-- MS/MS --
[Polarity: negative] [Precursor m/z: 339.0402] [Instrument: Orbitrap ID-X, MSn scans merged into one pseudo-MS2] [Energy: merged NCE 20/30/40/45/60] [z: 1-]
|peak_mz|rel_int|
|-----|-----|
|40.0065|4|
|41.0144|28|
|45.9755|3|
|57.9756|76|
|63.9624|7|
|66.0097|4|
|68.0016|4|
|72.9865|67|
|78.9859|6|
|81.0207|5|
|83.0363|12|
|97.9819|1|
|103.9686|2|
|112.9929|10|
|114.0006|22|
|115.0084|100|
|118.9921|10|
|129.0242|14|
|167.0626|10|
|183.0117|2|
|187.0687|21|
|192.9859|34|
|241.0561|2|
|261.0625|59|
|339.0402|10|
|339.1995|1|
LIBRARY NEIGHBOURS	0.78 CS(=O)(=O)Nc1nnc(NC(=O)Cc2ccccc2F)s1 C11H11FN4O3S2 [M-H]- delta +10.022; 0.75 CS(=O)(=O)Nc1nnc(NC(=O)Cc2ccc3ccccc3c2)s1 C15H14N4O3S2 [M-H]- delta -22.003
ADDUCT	[M-H]-
NEUTRAL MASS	340.0475
CANDIDATE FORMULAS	C10H14F2N4O3S2 (-0.2 ppm), C11H7F3N8S (+2.4 ppm), C10H12ClF3N6S (-2.9 ppm), C8H15ClF2N2O8 (-3.0 ppm); 65 CHNOPSFCl formulas within 5 ppm
FORMULA	C10H14F2N4O3S2
PRECURSOR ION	C10H13F2N4O3S2-
FRAGMENTS	261.0625 C9H11F2N4OS-; 192.9859 C3H5N4O2S2-; 129.0242 C3H5N4S-; 115.0084 C2H3N4S-; 112.9929 C2HN4S-
SMILES	CS(=O)(=O)Nc1nnc(NC(=O)C2CCCC(F)(F)C2)s1
